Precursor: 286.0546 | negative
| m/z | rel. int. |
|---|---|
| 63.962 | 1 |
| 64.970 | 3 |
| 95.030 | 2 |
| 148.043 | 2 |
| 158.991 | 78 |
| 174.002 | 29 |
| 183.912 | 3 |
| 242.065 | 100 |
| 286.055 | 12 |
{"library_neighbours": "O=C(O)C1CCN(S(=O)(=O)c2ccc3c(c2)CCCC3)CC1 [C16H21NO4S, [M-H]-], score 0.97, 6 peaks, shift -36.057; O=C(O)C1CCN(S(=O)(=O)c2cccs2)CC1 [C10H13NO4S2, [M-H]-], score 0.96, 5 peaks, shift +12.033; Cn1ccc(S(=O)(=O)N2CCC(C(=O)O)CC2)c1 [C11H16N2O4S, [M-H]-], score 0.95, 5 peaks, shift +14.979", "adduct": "[M-H]-", "formula": "C12H14FNO4S", "smiles": "O=C(O)C1CCN(S(=O)(=O)c2ccc(F)cc2)CC1", "instrument": "Orbitrap ID-X", "collision_energy": "30% (normalized)"}
